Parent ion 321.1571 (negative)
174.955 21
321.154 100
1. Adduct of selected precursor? [M-H]-
2. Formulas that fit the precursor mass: C15H22N4O4 (+0.8 ppm), C13H24F2N4OS (+1.5 ppm), C17H29Cl2F (+4.2 ppm), C13H27N2O5P (-4.3 ppm), C14H26O8 (+5.0 ppm); 15 CHNOPSFCl formulas within 5 ppm
3. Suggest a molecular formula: C15H22N4O4
4. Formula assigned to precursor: C15H21N4O4-
5. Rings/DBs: 7
6. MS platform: Orbitrap ID-X
7. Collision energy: 20% (normalized)
